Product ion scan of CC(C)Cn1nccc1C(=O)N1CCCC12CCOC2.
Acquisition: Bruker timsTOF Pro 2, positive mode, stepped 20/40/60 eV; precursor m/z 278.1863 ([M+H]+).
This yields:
82.066=0.02
95.025=0.51
110.097=0.24
111.081=0.02
124.051=0.04
128.108=0.13
133.077=0.02
151.088=0.09
154.087=0.05
204.114=0.03
222.124=0.39
278.187=1.00
